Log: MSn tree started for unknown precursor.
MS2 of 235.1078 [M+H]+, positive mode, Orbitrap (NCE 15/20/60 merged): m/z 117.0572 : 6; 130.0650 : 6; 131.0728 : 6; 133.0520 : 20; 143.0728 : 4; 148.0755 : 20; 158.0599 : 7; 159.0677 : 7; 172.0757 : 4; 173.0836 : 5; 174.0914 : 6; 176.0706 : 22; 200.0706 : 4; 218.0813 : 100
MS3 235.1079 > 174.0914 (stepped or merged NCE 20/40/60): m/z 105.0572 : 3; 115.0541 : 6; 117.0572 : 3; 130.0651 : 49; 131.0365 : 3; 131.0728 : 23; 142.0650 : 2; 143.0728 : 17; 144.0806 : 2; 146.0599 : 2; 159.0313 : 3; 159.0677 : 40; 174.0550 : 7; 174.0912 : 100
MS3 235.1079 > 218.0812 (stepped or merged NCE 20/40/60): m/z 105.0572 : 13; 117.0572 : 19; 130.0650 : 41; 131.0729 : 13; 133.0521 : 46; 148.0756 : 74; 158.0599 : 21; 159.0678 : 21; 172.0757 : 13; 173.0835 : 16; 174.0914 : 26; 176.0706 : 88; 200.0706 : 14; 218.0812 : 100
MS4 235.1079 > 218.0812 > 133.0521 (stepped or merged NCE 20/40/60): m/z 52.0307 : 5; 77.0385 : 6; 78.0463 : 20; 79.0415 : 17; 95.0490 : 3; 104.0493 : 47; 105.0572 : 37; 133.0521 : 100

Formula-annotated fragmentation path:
C12H15N2O3+ -(CH3NO2)-> C11H12NO+
C12H15N2O3+ -(H3N)-> C12H12NO3+ -(C4H5O2)-> C8H7NO+
{"formula": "C12H14N2O3", "class": "Indoles and derivatives", "np_class": "Amino acids and Peptides / Small peptides", "smiles": "COc1ccc2[nH]cc(CC(N)C(=O)O)c2c1", "name": "5-Methoxy-dl-tryptophan", "reported_from": "Solanum lycopersicum"}
